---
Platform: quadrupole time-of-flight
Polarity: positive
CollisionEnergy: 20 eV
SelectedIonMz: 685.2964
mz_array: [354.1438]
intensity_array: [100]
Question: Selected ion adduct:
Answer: [2M+Na]+
Question: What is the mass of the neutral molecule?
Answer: 331.1532
Question: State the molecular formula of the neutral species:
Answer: C17H21N3O4
Question: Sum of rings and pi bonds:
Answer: 9
